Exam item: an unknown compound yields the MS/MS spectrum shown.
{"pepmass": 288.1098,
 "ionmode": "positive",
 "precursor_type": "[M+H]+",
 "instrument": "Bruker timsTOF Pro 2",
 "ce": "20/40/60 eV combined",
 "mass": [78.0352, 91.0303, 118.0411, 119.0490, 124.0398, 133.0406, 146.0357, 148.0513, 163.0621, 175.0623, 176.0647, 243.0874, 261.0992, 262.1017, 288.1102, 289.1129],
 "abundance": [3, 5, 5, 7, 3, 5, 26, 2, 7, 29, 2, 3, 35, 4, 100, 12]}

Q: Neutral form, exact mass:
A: 287.1018
Q: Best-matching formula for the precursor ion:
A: C13H14N5O3+
Q: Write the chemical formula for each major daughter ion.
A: 175.0623 C8H7N4O+, 133.0406 C7H5N2O+, 91.0303 C5H3N2+, 78.0352 C5H4N+
Q: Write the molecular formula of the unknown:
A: C13H13N5O3
Q: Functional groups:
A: carboxylic acid, amide, pyridine
Q: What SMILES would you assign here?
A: O=C(NCC1(C(=O)O)CC1)c1ccc(-n2cncn2)nc1
